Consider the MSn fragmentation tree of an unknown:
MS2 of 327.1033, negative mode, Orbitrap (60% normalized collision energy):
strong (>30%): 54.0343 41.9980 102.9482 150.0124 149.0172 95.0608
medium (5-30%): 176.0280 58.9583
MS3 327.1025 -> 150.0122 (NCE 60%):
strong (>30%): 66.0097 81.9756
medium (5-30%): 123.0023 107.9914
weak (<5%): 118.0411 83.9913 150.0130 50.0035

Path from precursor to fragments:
C15H15N6OS- -(C9H11N3O)-> C6H4N3S-
Question: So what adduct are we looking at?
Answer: [M-H]-
Question: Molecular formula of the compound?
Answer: C15H16N6OS
Question: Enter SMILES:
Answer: N(C(=O)c1cc(C)nn1C)C1CN(c2ncnc3ccsc23)C1
